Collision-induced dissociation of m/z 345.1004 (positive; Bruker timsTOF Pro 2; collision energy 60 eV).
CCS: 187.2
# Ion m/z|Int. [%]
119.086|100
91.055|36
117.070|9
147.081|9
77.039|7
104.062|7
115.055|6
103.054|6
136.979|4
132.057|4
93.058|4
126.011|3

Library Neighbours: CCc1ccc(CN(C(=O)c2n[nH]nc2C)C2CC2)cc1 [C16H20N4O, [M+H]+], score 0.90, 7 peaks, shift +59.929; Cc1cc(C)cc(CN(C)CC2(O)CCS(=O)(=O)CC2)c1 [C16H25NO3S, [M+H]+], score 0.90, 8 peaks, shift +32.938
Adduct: [M+H]+
Candidate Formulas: C11H16F4N4O2S (+0.3 ppm), C18H17ClN2O3 (+1.0 ppm), C10H18ClF5N2O3 (+1.5 ppm), C13H26Cl2N2S2 (+4.9 ppm), C13H13N8O2P (+9.3 ppm); 90 CHNOPSFCl formulas within 10 ppm
Formula: C18H17ClN2O3
Fragments: 119.086 C9H11+; 117.070 C9H9+; 91.055 C7H7+
Smiles: Cc1cc2c(cc1C)C(C(=O)Nc1cc(C(N)=O)ccc1Cl)CO2
